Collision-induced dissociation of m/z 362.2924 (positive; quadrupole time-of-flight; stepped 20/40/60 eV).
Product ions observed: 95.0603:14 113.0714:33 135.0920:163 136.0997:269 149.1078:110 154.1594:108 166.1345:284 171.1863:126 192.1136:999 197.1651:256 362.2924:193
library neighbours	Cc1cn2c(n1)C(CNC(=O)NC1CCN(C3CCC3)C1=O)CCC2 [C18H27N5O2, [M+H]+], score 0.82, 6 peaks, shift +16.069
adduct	[M+H]+
formula	C20H35N5O
fragments	197.1651 C11H21N2O+, 192.1136 C10H14N3O+, 171.1863 C10H23N2+, 166.1345 C9H16N3+, 154.1594 C10H20N+, 149.1078 C9H13N2+, 136.0997 C8H12N2+, 135.0920 C8H11N2+
smiles	CC1CC(C)CN(CC(C)NC(=O)NCC2CCCn3cc(C)nc32)C1
name	1-[1-(3,5-dimethylpiperidin-1-yl)propan-2-yl]-3-({2-methyl-5H,6H,7H,8H-imidazo[1,2-a]pyridin-8-yl}methyl)urea
